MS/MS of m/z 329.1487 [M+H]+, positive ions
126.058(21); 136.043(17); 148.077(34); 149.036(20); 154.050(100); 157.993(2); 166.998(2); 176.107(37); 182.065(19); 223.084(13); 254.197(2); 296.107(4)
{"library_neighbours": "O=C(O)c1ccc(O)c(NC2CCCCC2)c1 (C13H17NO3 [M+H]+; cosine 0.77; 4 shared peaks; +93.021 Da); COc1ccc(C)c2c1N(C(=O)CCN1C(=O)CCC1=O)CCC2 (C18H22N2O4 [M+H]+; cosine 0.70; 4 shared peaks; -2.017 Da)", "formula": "C18H20N2O4", "smiles": "CCOc1ccc2c(c1)CCN(C(=O)c1c[nH]c(=O)cc1OC)C2", "instrument": "Bruker timsTOF Pro 2", "collision_energy": "40 eV", "ccs": "273.2"}
